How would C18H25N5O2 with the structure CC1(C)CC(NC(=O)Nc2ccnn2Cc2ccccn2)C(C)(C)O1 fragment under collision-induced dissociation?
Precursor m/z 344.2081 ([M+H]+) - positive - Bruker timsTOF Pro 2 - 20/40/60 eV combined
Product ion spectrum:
80.051 | 2.5;
92.051 | 24.6;
107.061 | 5.4;
131.061 | 3.4;
158.072 | 2.5;
175.099 | 8.1;
201.078 | 100.0;
344.209 | 20.8
Ion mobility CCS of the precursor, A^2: 187.8
